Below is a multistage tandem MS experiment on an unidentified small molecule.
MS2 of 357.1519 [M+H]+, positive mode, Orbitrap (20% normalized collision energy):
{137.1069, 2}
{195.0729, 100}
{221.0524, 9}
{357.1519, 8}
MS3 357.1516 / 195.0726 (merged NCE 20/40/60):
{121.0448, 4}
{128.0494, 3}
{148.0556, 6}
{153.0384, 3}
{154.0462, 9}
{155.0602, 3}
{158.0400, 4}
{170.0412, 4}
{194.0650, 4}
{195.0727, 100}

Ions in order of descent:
C19H19F2N4O+, minus C9H10N2O gives C10H9F2N2+
From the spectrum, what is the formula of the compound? C19H18F2N4O
Identify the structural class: Haloquinolines
Give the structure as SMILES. Cc1cc(NC(=O)Nc2ccc(N(C)C)cc2)c2cc(F)cc(F)c2n1
